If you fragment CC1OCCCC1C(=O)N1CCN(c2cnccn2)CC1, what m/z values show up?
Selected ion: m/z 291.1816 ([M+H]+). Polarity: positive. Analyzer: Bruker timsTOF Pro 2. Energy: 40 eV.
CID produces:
mass_to_charge: [122.0720,165.1139,99.0814,149.0830,191.0936,148.0879,95.0612,81.0704,79.0552,191.1290,127.0773,163.0974,119.0598,131.0608]
y: [100,65,32,26,24,24,10,9,6,3,3,3,2,2]
